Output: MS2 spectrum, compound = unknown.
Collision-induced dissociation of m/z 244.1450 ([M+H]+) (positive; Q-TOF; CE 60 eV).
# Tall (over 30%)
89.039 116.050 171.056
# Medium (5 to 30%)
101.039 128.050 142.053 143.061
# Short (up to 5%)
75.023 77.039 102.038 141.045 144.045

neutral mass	243.1372
precursor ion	C14H18N3O+
fragments	171.056 C10H7N2O+; 143.061 C9H7N2+; 142.053 C9H6N2+; 141.045 C9H5N2+; 128.050 C9H6N+; 77.039 C6H5+
neutral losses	C4H11N (diethylamine) to 171.056
diagnostic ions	77.039 = phenyl
formula	C14H17N3O
rdbe	8
groups	urea, benzene ring, pyridine
smiles	CCN(CC)C(=O)Nc1cnc2ccccc2c1
